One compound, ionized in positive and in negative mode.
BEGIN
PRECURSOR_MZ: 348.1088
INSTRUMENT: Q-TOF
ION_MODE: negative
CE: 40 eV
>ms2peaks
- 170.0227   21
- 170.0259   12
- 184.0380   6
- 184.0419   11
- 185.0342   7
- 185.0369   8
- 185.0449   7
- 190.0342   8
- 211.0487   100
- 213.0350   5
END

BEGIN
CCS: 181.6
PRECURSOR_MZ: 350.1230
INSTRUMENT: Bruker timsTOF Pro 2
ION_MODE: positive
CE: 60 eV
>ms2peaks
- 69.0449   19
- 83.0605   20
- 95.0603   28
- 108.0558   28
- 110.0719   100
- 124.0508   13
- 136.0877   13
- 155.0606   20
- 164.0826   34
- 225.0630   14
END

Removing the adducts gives 349.1161 from 348.1088 as [M-H]-, 349.1157 from 350.1230 as [M+H]+.
Formula	C16H14F3N5O
Fragments	from the [M-H]- precursor, 211.0487 C10H6F3N2-, 185.0342 C8H4F3N2-, 184.0380 C9H5F3N-, 170.0227 C8H3F3N-
Smiles	c1(NC2CCN(c3cnn(C)c3)C2=O)ccc(C(F)(F)F)cc1C#N
